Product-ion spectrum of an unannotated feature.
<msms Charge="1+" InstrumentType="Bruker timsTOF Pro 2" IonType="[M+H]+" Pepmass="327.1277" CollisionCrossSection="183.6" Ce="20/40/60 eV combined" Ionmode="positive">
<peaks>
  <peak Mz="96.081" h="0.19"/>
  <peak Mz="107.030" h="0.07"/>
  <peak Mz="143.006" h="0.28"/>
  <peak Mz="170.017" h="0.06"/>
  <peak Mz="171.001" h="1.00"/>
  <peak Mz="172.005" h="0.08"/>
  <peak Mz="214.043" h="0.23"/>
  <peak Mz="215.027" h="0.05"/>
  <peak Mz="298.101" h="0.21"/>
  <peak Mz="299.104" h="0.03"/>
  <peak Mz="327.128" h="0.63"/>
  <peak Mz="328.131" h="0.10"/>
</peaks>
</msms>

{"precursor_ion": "C16H21ClFN2O2+", "fragments": "298.101 C15H18ClFNO2+, 215.027 C10H9ClFO2+, 214.043 C10H10ClFNO+, 171.001 C8H5ClFO+, 170.017 C8H6ClFN+, 143.006 C7H5ClF+, 107.030 C7H4F+, 96.081 C6H10N+", "formula": "C16H20ClFN2O2", "rdbe": "7", "smiles": "Cc1ccc(C(=O)N2CCOC3(CCNCC3)C2)c(F)c1Cl"}
